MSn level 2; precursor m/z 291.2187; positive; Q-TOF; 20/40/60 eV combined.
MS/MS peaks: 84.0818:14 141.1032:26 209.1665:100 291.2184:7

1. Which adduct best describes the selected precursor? [M+H]+
2. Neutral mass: 290.2107
3. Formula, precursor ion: C16H27N4O+
4. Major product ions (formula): 209.1665 C12H21N2O+, 141.1032 C7H13N2O+, 84.0818 C5H10N+
5. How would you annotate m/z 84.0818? C5H10N+
6. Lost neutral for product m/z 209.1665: C4H6N2
7. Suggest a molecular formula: C16H26N4O
8. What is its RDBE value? 6
9. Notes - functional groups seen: urea, pyrrolidine, imidazole
10. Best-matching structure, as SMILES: Cc1nccn1CC1CCCN1C(=O)N(C)C1CCCC1
11. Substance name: N-cyclopentyl-N-methyl-2-[(2-methyl-1H-imidazol-1-yl)methyl]pyrrolidine-1-carboxamide
